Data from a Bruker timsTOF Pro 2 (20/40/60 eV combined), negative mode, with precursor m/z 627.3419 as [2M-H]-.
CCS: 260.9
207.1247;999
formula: C17H22N4O2
fragments: 207.1247 C10H15N4O-
groups: amide, phenol, benzene ring
smiles: O=C(Cn1ccnn1)N(Cc1ccc(O)cc1)C1CCCCC1
